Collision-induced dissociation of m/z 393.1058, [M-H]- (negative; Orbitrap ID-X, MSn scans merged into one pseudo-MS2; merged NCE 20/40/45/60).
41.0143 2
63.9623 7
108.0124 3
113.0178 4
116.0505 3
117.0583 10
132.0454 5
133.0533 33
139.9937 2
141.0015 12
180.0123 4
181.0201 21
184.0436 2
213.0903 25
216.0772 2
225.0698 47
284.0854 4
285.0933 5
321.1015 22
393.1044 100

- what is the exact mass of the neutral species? 394.1133
- Which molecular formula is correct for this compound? C17H22N4O3S2
- Precursor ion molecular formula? C17H21N4O3S2-
- MS2 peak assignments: 284.0854 C15H14N3OS-, 225.0698 C10H13N2O2S-, 180.0123 C8H6NO2S-, 113.0178 C4H5N2S-, 63.9623 O2S-
- rdbe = 9
- Which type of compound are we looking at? Organoheterocyclic compounds > Pyrrolidines > Phenylpyrrolidines
- SMILES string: Cc1cnc(NC(=O)c2cc(S(=O)(=O)N(C)C)ccc2N2CCCC2)s1
